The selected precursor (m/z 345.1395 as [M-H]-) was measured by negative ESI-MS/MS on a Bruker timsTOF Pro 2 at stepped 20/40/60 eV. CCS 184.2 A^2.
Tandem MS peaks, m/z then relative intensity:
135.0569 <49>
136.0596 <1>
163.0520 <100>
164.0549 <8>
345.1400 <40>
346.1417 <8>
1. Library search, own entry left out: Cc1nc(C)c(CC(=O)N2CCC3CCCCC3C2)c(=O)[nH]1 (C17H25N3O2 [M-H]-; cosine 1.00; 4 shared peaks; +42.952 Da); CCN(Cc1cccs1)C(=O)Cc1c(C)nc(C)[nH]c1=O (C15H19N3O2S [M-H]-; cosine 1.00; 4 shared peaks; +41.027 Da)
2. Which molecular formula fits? C17H22N4O2S
3. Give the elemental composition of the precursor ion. C17H21N4O2S-
4. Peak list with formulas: 163.0520 C8H7N2O2-, 135.0569 C7H7N2O-
5. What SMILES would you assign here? N1(C(=O)Cc2c(C)nc(C)[nH]c2=O)CCN(Cc2cccs2)CC1
